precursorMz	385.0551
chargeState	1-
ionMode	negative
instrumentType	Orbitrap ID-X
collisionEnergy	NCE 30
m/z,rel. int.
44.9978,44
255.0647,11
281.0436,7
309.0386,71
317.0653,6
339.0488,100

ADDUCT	[M+HCOO]-
CANDIDATE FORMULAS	C10H16N2O9S (-2.2 ppm), C11H17O10P (+2.8 ppm), C7H16F3N4O4PS (-3.8 ppm), C18H12O7 (-4.1 ppm); 61 CHNOPSFCl formulas within 5 ppm
FORMULA	C18H12O7
FRAGMENTS	339.0488 C18H11O7-, 317.0653 C16H13O7-, 309.0386 C17H9O6-, 281.0436 C16H9O5-, 255.0647 C15H11O4-, 44.9978 CHO2-
SMILES	COc1c2c(cc3oc4cccc(O)c4c(=O)c13)OC1OC=CC21O
NAME	Austocystin I
